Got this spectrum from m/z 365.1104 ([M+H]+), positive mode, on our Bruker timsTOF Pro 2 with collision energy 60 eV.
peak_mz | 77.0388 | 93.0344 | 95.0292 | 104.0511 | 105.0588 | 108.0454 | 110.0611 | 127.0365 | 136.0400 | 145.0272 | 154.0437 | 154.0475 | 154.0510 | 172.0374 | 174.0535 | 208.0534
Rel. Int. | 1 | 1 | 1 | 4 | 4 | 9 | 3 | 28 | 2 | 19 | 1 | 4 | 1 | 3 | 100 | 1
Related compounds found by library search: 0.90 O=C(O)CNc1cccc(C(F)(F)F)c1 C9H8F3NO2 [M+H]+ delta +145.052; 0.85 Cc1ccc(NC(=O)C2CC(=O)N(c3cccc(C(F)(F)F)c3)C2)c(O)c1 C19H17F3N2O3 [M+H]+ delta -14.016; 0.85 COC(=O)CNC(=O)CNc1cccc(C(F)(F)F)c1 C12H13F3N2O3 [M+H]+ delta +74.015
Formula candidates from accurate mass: C11H23F2N2O5PS (-0.6 ppm), C18H15F3N2O3 (-1.0 ppm), C12H25FO7S2 (+1.5 ppm), C14H22FN2O4PS (+2.6 ppm), C12H17F5N2O5 (-7.2 ppm); 131 CHNOPSFCl formulas within 10 ppm
Molecular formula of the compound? C18H15F3N2O3
Anyone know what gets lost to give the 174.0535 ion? C10H9NO3
Candidate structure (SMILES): c1(N2CC(C(=O)Nc3ccc(O)cc3)CC2=O)cccc(C(F)(F)F)c1
